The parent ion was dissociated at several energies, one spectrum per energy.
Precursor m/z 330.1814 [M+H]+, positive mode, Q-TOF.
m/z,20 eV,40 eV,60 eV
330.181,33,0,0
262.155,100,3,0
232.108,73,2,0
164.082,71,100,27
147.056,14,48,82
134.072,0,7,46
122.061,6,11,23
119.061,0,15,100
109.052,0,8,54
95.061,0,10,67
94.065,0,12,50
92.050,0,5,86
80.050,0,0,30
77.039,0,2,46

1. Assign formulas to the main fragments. 262.155 C14H20N3O2+, 232.108 C12H14N3O2+, 164.082 C8H10N3O+, 147.056 C8H7N2O+, 122.061 C7H8NO+, 109.052 C6H7NO+, 95.061 C5H7N2+, 94.065 C6H8N+
2. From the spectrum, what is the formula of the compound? C18H23N3O3
3. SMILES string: CC(C)(C)CC(=O)Nc1ccc(OCc2noc(C3CC3)n2)cc1
4. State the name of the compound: N-{4-[(5-cyclopropyl-1,2,4-oxadiazol-3-yl)methoxy]phenyl}-3,3-dimethylbutanamide
